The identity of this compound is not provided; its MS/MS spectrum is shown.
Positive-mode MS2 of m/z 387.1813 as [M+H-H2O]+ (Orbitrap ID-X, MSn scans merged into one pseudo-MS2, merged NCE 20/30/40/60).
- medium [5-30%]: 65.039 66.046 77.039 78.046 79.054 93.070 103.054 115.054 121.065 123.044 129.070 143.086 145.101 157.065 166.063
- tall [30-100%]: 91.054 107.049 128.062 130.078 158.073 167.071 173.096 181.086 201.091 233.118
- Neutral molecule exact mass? 404.1835
- Composition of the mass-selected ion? C22H27O6+
- Top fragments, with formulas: 201.091 C13H13O2+, 181.086 C10H13O3+, 173.096 C12H13O+
- Annotation, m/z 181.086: C10H13O3+
- Which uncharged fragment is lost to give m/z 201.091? C9H14O4
- Hallmark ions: 91.054 = benzyl/tropylium
- Chemical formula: C22H28O7
- Number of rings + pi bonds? 9
- How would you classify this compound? Tetrahydrofuran lignans
- Natural-product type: Shikimates and Phenylpropanoids; Lignans
- What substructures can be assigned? phenol, methoxy, benzene ring
- Identify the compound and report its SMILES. COc1cc(C2OC(c3cc(OC)c(O)c(OC)c3)C(C)C2C)cc(OC)c1O
- Proposed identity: Fragransin B2
